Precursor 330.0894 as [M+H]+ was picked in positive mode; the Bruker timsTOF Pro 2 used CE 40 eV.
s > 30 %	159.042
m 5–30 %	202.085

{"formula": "C14H14F3N3OS", "fragments": "202.085 C10H11F3N+, 159.042 C8H6F3+", "smiles": "CN(CC(=O)Nc1nccs1)Cc1ccc(C(F)(F)F)cc1"}
